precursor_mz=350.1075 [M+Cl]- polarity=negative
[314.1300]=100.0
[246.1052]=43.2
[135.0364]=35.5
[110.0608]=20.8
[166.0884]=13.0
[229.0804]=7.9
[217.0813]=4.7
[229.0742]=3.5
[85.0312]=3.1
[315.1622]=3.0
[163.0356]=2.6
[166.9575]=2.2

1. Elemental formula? C17H18FN3O2
2. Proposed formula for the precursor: C17H18ClFN3O2-
3. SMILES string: N#Cc1cc(NC(=O)C2CCCN(C(=O)C3CC3)C2)ccc1F
4. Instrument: Bruker timsTOF Pro 2
5. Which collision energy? 40 eV
6. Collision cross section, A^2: 257.9
